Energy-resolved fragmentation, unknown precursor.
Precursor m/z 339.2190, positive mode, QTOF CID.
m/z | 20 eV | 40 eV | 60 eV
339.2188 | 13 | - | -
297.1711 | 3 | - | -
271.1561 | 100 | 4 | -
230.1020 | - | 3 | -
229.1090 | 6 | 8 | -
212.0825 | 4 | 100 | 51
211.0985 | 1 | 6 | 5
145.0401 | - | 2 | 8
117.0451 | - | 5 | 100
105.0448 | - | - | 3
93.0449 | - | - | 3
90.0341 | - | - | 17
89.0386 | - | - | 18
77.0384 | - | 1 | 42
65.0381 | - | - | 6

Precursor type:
[M+H]+
Product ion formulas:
271.1561 C15H19N4O+; 212.0825 C12H10N3O+; 90.0341 C6H4N+; 77.0384 C6H5+
Give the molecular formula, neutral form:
C20H26N4O
In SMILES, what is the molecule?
CC1CC1CN(C(=O)c1nc(C2CC2)n(-c2ccccc2)n1)C(C)C
Identify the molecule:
5-cyclopropyl-N-[(2-methylcyclopropyl)methyl]-1-phenyl-N-(propan-2-yl)-1H-1,2,4-triazole-3-carboxamide
